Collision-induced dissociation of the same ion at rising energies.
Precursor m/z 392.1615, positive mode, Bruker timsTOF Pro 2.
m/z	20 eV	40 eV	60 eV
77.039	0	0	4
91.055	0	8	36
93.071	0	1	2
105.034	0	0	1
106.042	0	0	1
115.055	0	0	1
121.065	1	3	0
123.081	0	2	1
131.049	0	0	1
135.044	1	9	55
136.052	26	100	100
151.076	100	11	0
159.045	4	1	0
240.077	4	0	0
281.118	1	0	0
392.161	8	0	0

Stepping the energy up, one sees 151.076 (C9H11O2+) lose its lead to 136.052 (C6H6N3O+).
What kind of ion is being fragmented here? [M+H]+
Assign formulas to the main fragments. 151.076 C9H11O2+, 136.052 C6H6N3O+, 135.044 C8H7O2+, 91.055 C7H7+
Empirical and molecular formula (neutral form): C22H21N3O4
Top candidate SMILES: c1ccc2c(c1)C=C(C(=O)Nc1ccnn1Cc1cccc(OC)c1OC)CO2
